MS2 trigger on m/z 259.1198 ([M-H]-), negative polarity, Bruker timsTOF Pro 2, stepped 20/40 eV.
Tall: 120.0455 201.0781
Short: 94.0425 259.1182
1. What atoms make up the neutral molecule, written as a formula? C13H16N4O2
2. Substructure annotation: amide; alcohol; benzene ring
3. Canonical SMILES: CC(O)Cn1cc(CNC(=O)c2ccccc2)nn1
